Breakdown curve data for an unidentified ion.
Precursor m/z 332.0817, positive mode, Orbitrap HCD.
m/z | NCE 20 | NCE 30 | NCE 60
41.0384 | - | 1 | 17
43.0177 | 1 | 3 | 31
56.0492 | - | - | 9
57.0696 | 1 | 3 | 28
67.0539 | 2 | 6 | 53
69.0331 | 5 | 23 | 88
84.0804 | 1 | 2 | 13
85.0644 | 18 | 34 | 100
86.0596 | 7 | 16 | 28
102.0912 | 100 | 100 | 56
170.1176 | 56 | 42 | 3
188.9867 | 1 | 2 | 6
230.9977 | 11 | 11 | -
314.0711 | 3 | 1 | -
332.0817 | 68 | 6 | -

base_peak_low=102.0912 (C5H12NO+); base_peak_high=85.0644 (C5H9O+)
{"adduct": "[M+H]+", "fragments": "230.9977 C10H9Cl2O2+, 170.1176 C9H16NO2+, 102.0912 C5H12NO+, 86.0596 C4H8NO+, 85.0644 C5H9O+, 84.0804 C5H10N+, 69.0331 C4H5O+, 67.0539 C5H7+", "formula": "C15H19Cl2NO3", "smiles": "O=C(CCCOc1ccc(Cl)cc1Cl)NCC1CCCO1", "name": "4-(2,4-dichlorophenoxy)-N-(oxolan-2-ylmethyl)butanamide"}
